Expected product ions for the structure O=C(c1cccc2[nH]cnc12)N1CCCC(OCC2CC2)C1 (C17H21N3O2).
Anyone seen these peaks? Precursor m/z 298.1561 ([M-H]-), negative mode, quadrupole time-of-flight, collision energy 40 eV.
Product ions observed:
+++ (>30%): 226.099 [C13H12N3O-]	117.046 [C7H5N2-] | ++ (5-30%): 208.088 [C13H10N3-]	160.053 [C8H6N3O-]	116.038 [C7H4N2-] | + (<5%): 298.157 [C17H20N3O2-]	199.087 [C12H11N2O-]	198.067 [C11H8N3O-]	172.050 [C9H6N3O-]	171.056 [C10H7N2O-]	144.032 [C8H4N2O-]	69.033 [C4H5O-]
CCS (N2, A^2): 171.3
